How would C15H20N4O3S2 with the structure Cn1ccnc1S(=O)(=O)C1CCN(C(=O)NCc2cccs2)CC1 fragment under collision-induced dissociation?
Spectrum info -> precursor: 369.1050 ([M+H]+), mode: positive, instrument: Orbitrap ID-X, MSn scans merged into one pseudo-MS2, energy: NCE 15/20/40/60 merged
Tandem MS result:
MZ;height;Ion
44.979;13;CHS+
53.039;28;C4H5+
68.979;3;
83.060;7;C4H7N2+
84.081;3;C5H10N+
97.010;100;C5H5S+
129.012;7;C4H5N2OS+
147.022;2;C4H7N2O2S+
256.075;7;C10H14N3O3S+
285.101;4;C11H17N4O3S+
326.099;2;
369.104;13;C15H21N4O3S2+
